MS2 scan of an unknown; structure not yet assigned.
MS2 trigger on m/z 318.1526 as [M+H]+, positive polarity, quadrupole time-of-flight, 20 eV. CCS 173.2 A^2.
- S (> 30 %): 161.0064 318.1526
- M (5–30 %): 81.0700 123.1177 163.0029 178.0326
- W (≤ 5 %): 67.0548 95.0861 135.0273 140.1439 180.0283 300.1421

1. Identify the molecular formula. C18H23NO2S
2. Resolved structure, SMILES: CC(CCO)C1(CNC(=O)c2csc3ccccc23)CCC1
